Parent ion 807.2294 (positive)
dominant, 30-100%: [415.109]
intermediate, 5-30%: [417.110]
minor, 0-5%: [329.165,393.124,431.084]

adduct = [2M+Na]+
neutral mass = 392.1195
formula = C22H20N2O3S
smiles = O=C(CNS(=O)(=O)Cc1ccccc1)Nc1ccc2c(c1)Cc1ccccc1-2
instrument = Bruker timsTOF Pro 2
collision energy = 40 eV
ccs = 279.2
